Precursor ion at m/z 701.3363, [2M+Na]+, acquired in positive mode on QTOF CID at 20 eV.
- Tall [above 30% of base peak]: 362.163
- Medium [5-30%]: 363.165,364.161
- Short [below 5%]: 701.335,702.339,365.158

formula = C15H25N5O2S
